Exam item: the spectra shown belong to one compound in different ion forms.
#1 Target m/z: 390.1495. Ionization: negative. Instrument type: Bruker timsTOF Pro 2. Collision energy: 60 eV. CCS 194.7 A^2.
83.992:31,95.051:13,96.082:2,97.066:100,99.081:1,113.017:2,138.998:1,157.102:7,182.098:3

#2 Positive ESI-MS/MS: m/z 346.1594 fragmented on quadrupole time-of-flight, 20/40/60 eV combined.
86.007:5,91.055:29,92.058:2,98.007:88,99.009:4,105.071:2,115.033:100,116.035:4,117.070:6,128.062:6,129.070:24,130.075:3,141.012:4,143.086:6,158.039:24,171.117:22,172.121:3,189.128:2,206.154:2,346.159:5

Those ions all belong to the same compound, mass 345.1513 from 390.1495 as [M+HCOO]-; 345.1521 from 346.1594 as [M+H]+.
Neutral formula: C18H23N3O2S. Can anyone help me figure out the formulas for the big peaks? from the [M+HCOO]- precursor, 182.098 C13H12N-; 157.102 C12H13-; 97.066 C6H9O-; 83.992 C3H2NS-. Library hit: 1-{[1-(hydroxymethyl)cyclopentyl](phenyl)methyl}-3-[(1,3-thiazol-2-yl)methyl]urea. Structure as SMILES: O=C(NCc1nccs1)NC(c1ccccc1)C1(CO)CCCC1.
